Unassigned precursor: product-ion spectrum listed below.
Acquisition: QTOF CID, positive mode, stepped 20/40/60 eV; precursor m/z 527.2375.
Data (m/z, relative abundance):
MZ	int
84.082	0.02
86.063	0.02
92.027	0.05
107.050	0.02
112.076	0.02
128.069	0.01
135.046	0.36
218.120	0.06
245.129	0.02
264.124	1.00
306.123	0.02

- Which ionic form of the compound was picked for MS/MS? [2M+H]+
- Theoretical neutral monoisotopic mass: 263.1158
- Give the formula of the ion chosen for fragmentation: C28H35N2O8+
- What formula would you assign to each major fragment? 264.124 C14H18NO4+, 218.120 C13H16NO2+, 135.046 C8H7O2+, 92.027 C6H4O+
- Write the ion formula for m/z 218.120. C13H16NO2+
- Substructure-indicative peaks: 135.046 = methylenedioxybenzyl or methoxybenzoyl
- What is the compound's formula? C14H17NO4
- What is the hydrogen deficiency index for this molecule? 7
- Substructure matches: carboxylic acid; amide; methoxy; benzene ring; pyrrolidine
- What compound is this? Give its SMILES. COc1cccc(C(=O)N2CCC(C)(C(=O)O)C2)c1
